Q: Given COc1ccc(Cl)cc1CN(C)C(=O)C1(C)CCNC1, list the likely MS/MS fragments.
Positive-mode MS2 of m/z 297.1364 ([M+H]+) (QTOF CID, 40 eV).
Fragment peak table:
# +++ over 30%
84.0822 125.0162 155.0268
# ++ 5 to 30%
89.0399 91.0552 112.0765 127.0320
# + up to 5%
82.0665 99.0009 153.0223
